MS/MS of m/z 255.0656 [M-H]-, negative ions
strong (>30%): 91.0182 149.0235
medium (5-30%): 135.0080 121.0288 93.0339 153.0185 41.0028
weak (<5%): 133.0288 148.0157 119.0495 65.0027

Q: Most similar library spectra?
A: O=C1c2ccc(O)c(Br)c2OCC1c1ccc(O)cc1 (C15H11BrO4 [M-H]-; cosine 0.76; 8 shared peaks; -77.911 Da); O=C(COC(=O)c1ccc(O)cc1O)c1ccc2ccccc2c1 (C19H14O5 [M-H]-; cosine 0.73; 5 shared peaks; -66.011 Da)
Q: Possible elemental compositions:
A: C10H12F4O3 (+2.4 ppm), C16H13FS (+2.6 ppm), C15H12O4 (-2.7 ppm), C6H14FN4O4P (-3.1 ppm), C5H14Cl2N8 (+4.0 ppm); 14 CHNOPSFCl formulas within 5 ppm
Q: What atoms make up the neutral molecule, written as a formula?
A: C15H12O4
Q: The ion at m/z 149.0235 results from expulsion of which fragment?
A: C7H6O
Q: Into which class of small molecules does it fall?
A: Isoflavans
Q: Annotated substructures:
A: ketone, phenol, benzene ring
Q: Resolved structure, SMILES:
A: O=C1c2ccc(O)cc2OCC1c1ccc(O)cc1
Q: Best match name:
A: s-dihydrodaidzein
Q: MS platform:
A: Orbitrap ID-X
Q: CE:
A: NCE 60%
